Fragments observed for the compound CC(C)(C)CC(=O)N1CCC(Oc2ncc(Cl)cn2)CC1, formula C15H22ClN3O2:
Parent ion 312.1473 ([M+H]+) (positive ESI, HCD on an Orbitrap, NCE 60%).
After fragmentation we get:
strong (>30%): 56.0495 [C3H6N+] 84.0808 [C5H10N+]
medium (5-30%): 55.0542 [C4H7+] 57.0699 [C4H9+] 131.0009 [C4H4ClN2O+]
weak (<5%): 42.0339 [C2H4N+] 67.0542 [C5H7+] 71.0855 [C5H11+] 72.0444 [C3H6NO+] 99.0805 [C6H11O+] 126.0915 [C7H12NO+] 182.1547 [C11H20NO+]
